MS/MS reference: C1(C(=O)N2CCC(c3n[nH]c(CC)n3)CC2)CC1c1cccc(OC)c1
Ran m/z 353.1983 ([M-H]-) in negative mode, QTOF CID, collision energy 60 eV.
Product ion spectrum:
mz,intensity
107.0483,7
122.0731,49
132.0592,2
133.0630,5
135.0807,43
147.0791,4
148.0872,8
149.0841,11
150.1038,21
158.0353,3
158.0395,2
162.1044,7
164.1072,51
177.1153,65
179.1304,100
